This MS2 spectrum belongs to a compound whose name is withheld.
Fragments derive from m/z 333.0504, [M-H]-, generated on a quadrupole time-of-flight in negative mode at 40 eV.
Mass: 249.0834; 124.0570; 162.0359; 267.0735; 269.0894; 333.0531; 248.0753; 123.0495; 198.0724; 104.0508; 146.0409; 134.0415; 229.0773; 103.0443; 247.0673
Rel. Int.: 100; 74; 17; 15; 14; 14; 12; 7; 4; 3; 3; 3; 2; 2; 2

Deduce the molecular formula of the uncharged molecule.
C16H12F2N2O2S
Annotation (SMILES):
c1c(F)ccc2ncc(S(=O)(=O)Nc3ccc(C)cc3F)cc12
